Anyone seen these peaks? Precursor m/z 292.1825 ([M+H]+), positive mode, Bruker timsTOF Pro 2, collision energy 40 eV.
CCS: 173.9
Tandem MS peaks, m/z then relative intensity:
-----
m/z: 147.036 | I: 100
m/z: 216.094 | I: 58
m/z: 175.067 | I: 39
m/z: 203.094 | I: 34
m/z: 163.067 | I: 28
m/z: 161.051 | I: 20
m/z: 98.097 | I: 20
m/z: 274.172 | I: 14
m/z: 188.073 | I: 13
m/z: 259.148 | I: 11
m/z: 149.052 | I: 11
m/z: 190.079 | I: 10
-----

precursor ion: C16H23FN3O+
formula: C16H22FN3O
smiles: CC1CN(c2ccc(C#N)cc2F)CCN1CC(C)(C)O
